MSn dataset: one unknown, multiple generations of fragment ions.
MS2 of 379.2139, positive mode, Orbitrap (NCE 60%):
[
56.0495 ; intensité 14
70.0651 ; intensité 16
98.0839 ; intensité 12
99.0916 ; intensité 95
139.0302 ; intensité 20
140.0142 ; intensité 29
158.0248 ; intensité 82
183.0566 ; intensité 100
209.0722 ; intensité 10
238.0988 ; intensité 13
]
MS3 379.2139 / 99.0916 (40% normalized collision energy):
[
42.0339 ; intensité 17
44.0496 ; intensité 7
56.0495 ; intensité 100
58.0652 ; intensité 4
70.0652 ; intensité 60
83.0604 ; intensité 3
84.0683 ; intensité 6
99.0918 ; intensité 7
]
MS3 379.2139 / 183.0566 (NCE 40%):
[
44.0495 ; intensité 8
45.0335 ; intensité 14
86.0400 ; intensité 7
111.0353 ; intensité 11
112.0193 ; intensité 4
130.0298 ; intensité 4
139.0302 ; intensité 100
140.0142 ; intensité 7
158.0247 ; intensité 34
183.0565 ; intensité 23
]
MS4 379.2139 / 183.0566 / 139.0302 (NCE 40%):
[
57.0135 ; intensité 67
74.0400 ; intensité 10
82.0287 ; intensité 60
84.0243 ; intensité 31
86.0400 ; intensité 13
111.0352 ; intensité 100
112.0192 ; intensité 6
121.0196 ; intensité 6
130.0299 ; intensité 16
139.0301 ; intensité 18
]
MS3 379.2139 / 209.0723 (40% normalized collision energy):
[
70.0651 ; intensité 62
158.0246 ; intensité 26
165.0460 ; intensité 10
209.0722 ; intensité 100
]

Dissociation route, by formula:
C19H28FN4O3+, minus C14H17FN2O3 gives C5H11N2+
C19H28FN4O3+, minus C11H20N2O gives C8H8FN2O2+, minus C2H4O gives C6H4FN2O+
C19H28FN4O3+, minus C9H18N2O gives C10H10FN2O2+
Q: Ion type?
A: [M+H]+
Q: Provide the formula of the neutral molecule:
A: C19H27FN4O3
Q: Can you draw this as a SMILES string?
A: CC1CCC(NC(=O)CN2CCN(C(=O)c3cc(F)c[nH]c3=O)CC2)CC1
Q: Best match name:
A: 2-[4-(5-fluoro-2-hydroxypyridine-3-carbonyl)piperazin-1-yl]-N-(4-methylcyclohexyl)acetamide
